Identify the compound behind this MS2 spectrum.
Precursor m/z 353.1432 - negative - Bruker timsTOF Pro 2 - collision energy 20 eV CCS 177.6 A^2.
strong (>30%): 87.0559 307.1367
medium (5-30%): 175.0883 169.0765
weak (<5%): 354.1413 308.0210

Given [M+HCOO]-, one obtains M = 353.1432 - 44.9982 = 308.1450 Da.
Mass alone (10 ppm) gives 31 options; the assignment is C15H18F2N4O, error +0.4 ppm, RDBE 8.
With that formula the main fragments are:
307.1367 C15H17F2N4O-, loss of formic acid from the adduct (CH2O2)
169.0765 C11H9N2-, loss of C5H10F2N2O3
87.0559 C3H7N2O-, loss of C13H12F2N2O2
Fragment-to-structure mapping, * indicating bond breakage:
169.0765 *C(Cc1nccn1*)c1ccccc1
87.0559 *NC(=O)NCC
The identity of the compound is CCNC(=O)NC(Cc1nccn1C(F)F)c1ccccc1, formula C15H18F2N4O.
